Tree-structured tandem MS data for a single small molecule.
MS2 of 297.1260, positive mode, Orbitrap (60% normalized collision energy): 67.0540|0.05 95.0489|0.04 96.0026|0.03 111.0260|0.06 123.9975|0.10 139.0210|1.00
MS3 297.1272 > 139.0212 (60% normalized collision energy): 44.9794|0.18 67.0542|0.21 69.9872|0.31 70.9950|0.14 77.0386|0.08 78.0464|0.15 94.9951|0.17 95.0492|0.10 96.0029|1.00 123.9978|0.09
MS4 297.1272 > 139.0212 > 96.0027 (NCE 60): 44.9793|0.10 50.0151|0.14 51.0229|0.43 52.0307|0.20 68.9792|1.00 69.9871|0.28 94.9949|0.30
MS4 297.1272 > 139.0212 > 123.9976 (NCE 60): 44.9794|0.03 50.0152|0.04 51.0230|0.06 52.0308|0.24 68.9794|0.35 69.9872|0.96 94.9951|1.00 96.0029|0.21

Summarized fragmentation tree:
C14H21N2O3S+ -(C7H14N2O2)-> C7H7OS+ -(C2H3O)-> C5H4S+
C14H21N2O3S+ -(C7H14N2O2)-> C7H7OS+ -(CH3)-> C6H4OS+
ADDUCT	[M+H]+
FORMULA	C14H20N2O3S
SMILES	CCc1ccc(C(=O)N2CCCN(CC(=O)O)CC2)s1
